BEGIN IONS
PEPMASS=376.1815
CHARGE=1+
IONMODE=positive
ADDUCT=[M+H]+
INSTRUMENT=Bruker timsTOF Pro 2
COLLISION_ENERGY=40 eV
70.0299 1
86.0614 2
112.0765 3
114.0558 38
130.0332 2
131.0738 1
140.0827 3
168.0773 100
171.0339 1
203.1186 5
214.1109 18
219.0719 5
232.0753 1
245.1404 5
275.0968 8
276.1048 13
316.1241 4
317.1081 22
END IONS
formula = C18H25N5O2S
smiles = Cc1ccccc1-n1c(SCC(=O)NC(C)C)nnc1N1CCOCC1
